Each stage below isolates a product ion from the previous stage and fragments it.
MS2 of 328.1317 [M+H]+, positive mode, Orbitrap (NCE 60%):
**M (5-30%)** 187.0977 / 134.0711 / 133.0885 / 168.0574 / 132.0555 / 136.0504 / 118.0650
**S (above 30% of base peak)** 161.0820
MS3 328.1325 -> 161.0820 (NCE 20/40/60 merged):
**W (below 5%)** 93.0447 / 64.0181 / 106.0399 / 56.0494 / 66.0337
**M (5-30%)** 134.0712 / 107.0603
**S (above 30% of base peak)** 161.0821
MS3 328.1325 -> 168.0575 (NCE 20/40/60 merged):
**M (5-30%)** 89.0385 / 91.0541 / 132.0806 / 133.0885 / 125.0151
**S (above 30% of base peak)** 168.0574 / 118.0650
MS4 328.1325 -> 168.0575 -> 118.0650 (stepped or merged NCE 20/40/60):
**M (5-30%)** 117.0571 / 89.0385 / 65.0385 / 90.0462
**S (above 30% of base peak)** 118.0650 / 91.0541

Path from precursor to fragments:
C17H19ClN5+ -(C9H10ClN)-> C8H9N4+
C17H19ClN5+ -(C8H8N4)-> C9H11ClN+ -(CH3Cl)-> C8H8N+
Q: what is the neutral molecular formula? C17H18ClN5
Top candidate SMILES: Cc1ccc(Cl)cc1N1CCN(c2nccn3nccc23)CC1
Name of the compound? 1-(5-chloro-2-methylphenyl)-4-{pyrazolo[1,5-a]pyrazin-4-yl}piperazine
